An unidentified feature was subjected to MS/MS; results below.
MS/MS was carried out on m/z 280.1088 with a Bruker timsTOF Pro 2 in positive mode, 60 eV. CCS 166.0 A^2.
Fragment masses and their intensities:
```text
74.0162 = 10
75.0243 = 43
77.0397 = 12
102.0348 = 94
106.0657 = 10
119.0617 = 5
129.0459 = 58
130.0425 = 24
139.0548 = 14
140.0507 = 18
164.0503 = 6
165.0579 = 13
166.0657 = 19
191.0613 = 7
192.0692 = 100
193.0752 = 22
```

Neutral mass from [M+H]+: 280.1088 - 1.0073 = 279.1015 Da.
There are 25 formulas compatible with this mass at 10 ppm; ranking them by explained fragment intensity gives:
C16H13N3O2 +2.7 ppm, 100%
C9H10FN9O +8.2 ppm, 100%
C14H18NO3P -3.2 ppm, 92%
Result: C16H13N3O2 (+2.7 ppm, RDBE 12). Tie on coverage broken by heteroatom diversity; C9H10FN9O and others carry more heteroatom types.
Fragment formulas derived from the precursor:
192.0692 C13H8N2+, loss of C3H6NO2
191.0613 C13H7N2+, loss of C3H7NO2
129.0459 C8H5N2+, loss of C8H9NO2
119.0617 C7H7N2+, loss of C9H7NO2
106.0657 C7H8N+, loss of C9H6N2O2
102.0348 C7H4N+, loss of C9H10N2O2
77.0397 C6H5+, loss of C10H9N3O2; phenyl
75.0243 C6H3+, loss of C10H11N3O2
74.0162 C6H2+, loss of C10H12N3O2
Annotation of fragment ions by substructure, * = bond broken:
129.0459 *c1cnc2ccccc2n1
77.0397 *c1cccc(*)c1
75.0243 *c1cccc(*)c1
74.0162 *c1cccc(*)c1
The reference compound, CNC(=O)c1cccc(Oc2cnc3ccccc3n2)c1, has the formula C16H13N3O2.
